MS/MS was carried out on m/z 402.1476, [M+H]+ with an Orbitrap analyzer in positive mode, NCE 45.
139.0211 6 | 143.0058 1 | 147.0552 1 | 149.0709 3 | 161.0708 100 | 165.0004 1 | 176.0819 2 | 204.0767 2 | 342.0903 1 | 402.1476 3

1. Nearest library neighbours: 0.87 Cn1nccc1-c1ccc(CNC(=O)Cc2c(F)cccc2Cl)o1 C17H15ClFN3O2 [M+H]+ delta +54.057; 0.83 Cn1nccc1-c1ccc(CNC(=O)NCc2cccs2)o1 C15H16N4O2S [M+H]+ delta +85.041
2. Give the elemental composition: C20H23N3O4S
3. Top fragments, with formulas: 161.0708 C9H9N2O+, 149.0709 C8H9N2O+, 139.0211 C7H7OS+
4. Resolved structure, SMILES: CC(C)S(=O)(=O)c1ccc(CC(=O)NCc2ccc(-c3ccnn3C)o2)cc1
